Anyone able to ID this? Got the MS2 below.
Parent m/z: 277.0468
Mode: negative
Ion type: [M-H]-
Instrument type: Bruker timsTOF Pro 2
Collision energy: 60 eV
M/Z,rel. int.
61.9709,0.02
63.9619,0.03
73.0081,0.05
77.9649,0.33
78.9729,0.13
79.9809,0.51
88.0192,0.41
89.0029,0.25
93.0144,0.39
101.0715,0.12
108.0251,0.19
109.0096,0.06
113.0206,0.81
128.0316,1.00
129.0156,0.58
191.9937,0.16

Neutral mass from [M-H]-: 277.0468 + 1.0073 = 278.0541 Da.
Against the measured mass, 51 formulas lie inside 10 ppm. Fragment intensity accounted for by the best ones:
C10H12F2N2O3S +1.5 ppm, 100%
C13H11FN2O2S +5.6 ppm, 100%
C10H15FN2O2S2 -6.6 ppm, 97%
Coverage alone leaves C10H12F2N2O3S and C13H11FN2O2S tied. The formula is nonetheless C10H12F2N2O3S (+1.5 ppm, RDBE 5).
Assigned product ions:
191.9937 C6H4F2NO2S-, loss of C4H7NO
113.0206 C6H3F2-, loss of C4H8N2O3S
101.0715 C4H9N2O-, loss of C6H2F2O2S
93.0144 C6H2F-, loss of C4H9FN2O3S
79.9809 H2NO2S-, loss of C10H9F2NO
78.9729 HNO2S-, loss of C10H10F2NO
77.9649 NO2S-, loss of C10H11F2NO
Fragment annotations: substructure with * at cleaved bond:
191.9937 *NS(=O)(=O)c1ccc(F)c(F)c1
113.0206 *c1ccc(F)c(F)c1
101.0715 *NCCNC(C)=O
79.9809 *NS(*)(=O)=O
It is N-[2-(3,4-difluorobenzenesulfonamido)ethyl]acetamide, C10H12F2N2O3S; SMILES string CC(=O)NCCNS(=O)(=O)c1ccc(F)c(F)c1.
Remember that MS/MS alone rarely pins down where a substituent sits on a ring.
